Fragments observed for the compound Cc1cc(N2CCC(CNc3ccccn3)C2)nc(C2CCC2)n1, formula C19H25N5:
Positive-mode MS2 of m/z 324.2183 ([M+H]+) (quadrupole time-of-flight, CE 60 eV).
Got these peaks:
strong (>30%): 148.088 202.134 107.061 119.061
medium (5-30%): 188.119 78.035 174.103 190.135 136.088 161.108 160.088 133.077 162.104 159.093 121.076 134.083 146.085
